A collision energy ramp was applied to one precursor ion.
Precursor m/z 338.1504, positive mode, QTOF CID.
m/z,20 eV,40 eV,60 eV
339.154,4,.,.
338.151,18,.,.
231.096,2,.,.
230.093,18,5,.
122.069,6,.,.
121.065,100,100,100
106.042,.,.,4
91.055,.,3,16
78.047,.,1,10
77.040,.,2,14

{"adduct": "[M+H]+", "fragments": "230.093 C12H12N3O2+; 121.065 C8H9O+; 91.055 C7H7+; 77.040 C6H5+", "formula": "C19H19N3O3", "smiles": "COc1ccc(CNc2nccn(-c3ccc(OC)cc3)c2=O)cc1"}
